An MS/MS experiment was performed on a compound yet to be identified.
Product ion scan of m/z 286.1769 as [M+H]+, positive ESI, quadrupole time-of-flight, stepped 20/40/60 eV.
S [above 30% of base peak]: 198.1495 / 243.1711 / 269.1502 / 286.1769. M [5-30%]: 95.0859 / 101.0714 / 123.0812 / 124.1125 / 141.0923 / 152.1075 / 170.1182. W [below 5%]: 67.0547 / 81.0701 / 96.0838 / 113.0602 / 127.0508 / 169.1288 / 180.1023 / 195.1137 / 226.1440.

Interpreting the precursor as [M+H]+ gives M = 286.1769 - 1.0073, i.e. 285.1696 Da.
Considering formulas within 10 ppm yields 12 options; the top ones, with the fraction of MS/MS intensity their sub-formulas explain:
C13H23N3O4 +2.7 ppm, 97%
C11H25F2N3OS +3.4 ppm, 49%
C8H24ClN7O2 +5.7 ppm, 25%
C11H20FN7O -6.0 ppm, 17%
C14H24FN3S +7.5 ppm, 33%
No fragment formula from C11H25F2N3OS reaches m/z 198.1495, yet C13H23N3O4 explains it as C11H20NO2+.
The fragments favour C13H23N3O4 (+2.7 ppm; RDBE 4).
Fragment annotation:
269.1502 C13H21N2O4+, loss of ammonia (H3N)
243.1711 C12H23N2O3+, loss of isocyanic acid (CHNO)
198.1495 C11H20NO2+, loss of C2H4N2O2
170.1182 C9H16NO2+, loss of C4H8N2O2
152.1075 C9H14NO+, loss of C4H10N2O3
141.0923 C8H13O2+, loss of C5H11N3O2
124.1125 C8H14N+, loss of C5H10N2O4
101.0714 C4H9N2O+, loss of C9H15NO3
95.0859 C7H11+, loss of C6H13N3O4
All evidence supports C13H23N3O4 with the connectivity CCOC(=O)C1CCC(C)N(CC(=O)NC(N)=O)C1C.
